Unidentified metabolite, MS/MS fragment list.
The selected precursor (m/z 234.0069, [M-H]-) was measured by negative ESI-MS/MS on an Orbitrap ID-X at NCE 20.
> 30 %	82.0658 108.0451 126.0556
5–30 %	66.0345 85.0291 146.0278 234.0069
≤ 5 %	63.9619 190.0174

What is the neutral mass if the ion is [M-H]-? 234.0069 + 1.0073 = 235.0142 Da.
With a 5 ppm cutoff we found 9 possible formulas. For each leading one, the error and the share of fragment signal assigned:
C7H10Cl2F3N -0.3 ppm, 34%
C8H10FNO2S2 +2.0 ppm, 98%
C5H11F2NO3S2 -2.8 ppm, 56%
C7H9NO6S -3.8 ppm, 100%
Most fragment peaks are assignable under C7H9NO6S, so it is kept (-3.8 ppm, RDBE 4).
Peak-by-peak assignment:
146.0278 C5H8NO2S-, loss of C2O4
126.0556 C6H8NO2-, loss of CO4S
108.0451 C6H6NO-, loss of CH2O5S
85.0291 C4H5O2-, loss of C3H3NO4S
82.0658 C5H8N-, loss of C2O6S
Which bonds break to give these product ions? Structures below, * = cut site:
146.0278 *C1C2C1S(=O)(=O)CC2(*)N
85.0291 *C1C(*)C1C(=O)O
Assigned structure NC1(C(=O)O)CS(=O)(=O)C2C(C(=O)O)C21; molecular formula C7H9NO6S.
What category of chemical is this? Amino acids, peptides, and analogues
